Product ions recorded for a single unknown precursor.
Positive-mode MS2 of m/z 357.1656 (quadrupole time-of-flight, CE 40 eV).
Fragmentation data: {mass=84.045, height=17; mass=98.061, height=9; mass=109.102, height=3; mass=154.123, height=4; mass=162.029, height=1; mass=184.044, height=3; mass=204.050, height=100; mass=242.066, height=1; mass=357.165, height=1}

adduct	[M+H]+
fragments	204.050 C6H5F3N5+; 98.061 C5H8NO+; 84.045 C4H6NO+
formula	C15H19F3N6O
rdbe	8
smiles	CC(C)(C)C1NC(=O)CCC1Nc1cc(C(F)(F)F)nc2ncnn12
name	(5R,6S)-6-tert-butyl-5-{[5-(trifluoromethyl)-[1,2,4]triazolo[1,5-a]pyrimidin-7-yl]amino}piperidin-2-one
